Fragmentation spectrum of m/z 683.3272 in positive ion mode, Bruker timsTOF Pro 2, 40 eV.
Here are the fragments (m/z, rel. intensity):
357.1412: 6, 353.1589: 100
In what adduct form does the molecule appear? [2M+Na]+
Calc. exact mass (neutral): 330.1692
Give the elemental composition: C17H22N4O3
Ion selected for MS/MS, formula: C34H44N8NaO6+
